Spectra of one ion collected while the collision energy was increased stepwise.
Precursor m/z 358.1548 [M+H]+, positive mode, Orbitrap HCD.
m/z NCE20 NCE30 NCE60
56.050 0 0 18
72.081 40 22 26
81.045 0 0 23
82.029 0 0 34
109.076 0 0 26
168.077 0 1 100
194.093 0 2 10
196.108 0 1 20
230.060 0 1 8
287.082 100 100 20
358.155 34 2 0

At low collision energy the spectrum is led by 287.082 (C10H15N4O4S+); at high energy, 168.077 (C7H10N3O2+) takes over.
{"formula": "C14H23N5O4S", "smiles": "Cn1c(N2CCC(NS(=O)(=O)N3CCCC3)C2)cc(=O)n(C)c1=O"}
